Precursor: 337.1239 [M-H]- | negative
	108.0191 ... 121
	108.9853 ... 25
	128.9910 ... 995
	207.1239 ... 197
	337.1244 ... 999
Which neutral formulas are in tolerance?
C16H20ClFN4O (+0.6 ppm), C16H22F4OS (-4.7 ppm), C13H24ClFN4OS (-9.4 ppm); 67 CHNOPSFCl formulas within 10 ppm
Identify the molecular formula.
C16H20ClFN4O
What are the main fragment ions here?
207.1239 C10H15N4O-; 128.9910 C6H3ClF-; 108.0191 C4H2N3O-
Precursor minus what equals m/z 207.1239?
C6H4ClF
Can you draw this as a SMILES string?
c1(NC(=O)c2ccc(Cl)cc2F)cnn(CCN(CC)CC)c1
MS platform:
Bruker timsTOF Pro 2
Collision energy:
20 eV
Collision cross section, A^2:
188.0
